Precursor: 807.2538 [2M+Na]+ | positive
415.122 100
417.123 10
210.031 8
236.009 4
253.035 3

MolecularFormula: C18H21FN4O3S
Structural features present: ester; methoxy; urea; benzene ring; aryl fluoride
Translate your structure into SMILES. n1nc(NC(=O)NC2(c3ccc(F)cc3)CCCC2)sc1CCC(=O)OC
Instrument: Bruker timsTOF Pro 2
Collision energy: 40 eV
CCS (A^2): 260.4
